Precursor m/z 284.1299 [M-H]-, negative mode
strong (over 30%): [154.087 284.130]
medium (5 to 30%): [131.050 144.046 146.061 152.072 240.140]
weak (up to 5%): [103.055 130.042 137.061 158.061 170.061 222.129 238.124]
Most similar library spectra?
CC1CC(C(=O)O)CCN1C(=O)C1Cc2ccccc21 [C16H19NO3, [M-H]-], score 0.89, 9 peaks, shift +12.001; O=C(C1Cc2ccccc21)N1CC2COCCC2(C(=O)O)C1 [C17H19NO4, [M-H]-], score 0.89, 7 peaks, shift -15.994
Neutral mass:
285.1365
Proposed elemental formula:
C17H19NO3
Precursor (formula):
C17H18NO3-
Interpreted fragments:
240.140 C16H18NO-, 154.087 C8H12NO2-, 144.046 C9H6NO-
double_bond_equivalents:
9
Proposed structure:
O=C(O)C1CC12CCN(C(=O)C1Cc3ccccc31)CC2
Which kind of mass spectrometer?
Bruker timsTOF Pro 2
Energy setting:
20/40/60 eV combined
CCS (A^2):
176.8
